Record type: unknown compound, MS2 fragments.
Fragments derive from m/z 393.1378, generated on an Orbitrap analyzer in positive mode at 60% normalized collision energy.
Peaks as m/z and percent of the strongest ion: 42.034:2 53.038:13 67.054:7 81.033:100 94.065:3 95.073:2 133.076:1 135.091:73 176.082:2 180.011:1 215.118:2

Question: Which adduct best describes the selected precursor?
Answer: [M+H]+
Question: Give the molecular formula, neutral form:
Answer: C21H20N4O2S
Question: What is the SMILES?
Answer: c1cccc2sc(C(=O)N(Cc3ccco3)Cc3nn(C)c4c3CCC4)nc12
